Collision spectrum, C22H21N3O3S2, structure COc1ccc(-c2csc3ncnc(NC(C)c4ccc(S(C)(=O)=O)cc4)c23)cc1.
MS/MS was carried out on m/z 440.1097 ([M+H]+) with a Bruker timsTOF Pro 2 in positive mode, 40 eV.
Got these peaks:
mz,intensity
121.0652,5
183.0482,3
243.0465,8
258.0702,100
260.0673,6
440.1095,10
Ion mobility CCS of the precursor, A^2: 200.3
